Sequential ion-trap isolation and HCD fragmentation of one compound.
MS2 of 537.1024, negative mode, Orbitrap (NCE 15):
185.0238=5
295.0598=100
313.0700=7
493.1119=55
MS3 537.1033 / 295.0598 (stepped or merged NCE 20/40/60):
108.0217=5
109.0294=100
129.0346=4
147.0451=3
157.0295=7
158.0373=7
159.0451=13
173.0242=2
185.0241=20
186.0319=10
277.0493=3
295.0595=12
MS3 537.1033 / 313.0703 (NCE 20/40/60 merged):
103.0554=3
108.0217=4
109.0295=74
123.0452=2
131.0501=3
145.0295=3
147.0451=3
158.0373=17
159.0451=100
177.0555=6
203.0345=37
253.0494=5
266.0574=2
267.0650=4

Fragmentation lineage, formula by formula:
C27H21O12-, minus C10H10O7 gives C17H11O5-
C27H21O12-, minus C10H8O6 gives C17H13O6-
{"adduct": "[M-H]-", "formula": "C27H22O12", "class": "Phenylpropanoids and polyketides > 2-arylbenzofuran flavonoids", "smiles": "O=C(C=Cc1ccc(O)c2c1C(C(=O)O)C(c1ccc(O)c(O)c1)O2)OC(Cc1ccc(O)c(O)c1)C(=O)O", "name": "Lithospermic acid"}
